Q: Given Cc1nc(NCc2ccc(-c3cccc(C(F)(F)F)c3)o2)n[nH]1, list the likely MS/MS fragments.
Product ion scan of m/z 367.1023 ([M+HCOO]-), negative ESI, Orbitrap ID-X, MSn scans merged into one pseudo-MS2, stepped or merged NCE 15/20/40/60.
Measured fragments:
- 44.998 (19.1)
- 96.044 (23.5)
- 97.052 (37.3)
- 123.067 (19.2)
- 145.027 (21.9)
- 175.062 (11.7)
- 187.037 (43.3)
- 321.096 (100.0)
